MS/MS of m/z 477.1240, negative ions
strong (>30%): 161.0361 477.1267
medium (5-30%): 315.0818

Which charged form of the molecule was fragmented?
[M-H]-
Which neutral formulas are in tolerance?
C24H22N4O5S (+0.4 ppm), C17H28F2O11S (-1.6 ppm), C15H28ClF5N2O5S (-3.1 ppm), C29H25ClF2S (-4.3 ppm), C19H30Cl2F2O7 (-5.0 ppm); 199 CHNOPSFCl formulas within 5 ppm
What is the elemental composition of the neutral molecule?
C24H22N4O5S
Precursor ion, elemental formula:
C24H21N4O5S-
Which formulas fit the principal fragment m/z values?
161.0361 C8H5N2O2-
Inferred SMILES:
Cc1ccc(NC(=O)CCn2c(=O)[nH]c(=O)c3ccccc32)cc1NS(=O)(=O)c1ccccc1
MS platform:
Orbitrap ID-X
Which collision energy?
NCE 20
